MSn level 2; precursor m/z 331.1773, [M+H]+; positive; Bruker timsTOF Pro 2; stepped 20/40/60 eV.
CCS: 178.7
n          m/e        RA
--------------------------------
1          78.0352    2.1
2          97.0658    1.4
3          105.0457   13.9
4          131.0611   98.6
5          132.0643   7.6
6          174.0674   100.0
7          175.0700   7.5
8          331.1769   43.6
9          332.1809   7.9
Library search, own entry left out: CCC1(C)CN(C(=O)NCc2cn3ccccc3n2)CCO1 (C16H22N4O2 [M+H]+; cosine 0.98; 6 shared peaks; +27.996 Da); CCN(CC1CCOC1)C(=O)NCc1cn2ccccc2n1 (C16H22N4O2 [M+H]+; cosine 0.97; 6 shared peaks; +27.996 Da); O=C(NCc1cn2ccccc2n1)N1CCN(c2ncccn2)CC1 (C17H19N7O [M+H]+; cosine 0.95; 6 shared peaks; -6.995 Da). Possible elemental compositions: C16H30Cl2F2 (+2.3 ppm), C17H22N4O3 (+2.5 ppm), C14H26ClF3N2O (+4.4 ppm), C10H27N4O6P (+9.7 ppm); 39 CHNOPSFCl formulas within 10 ppm. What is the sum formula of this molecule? C17H22N4O3. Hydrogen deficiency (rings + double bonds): 9. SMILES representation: O=C(NCc1cn2ccccc2n1)N1CCOC2(CCCOC2)C1.
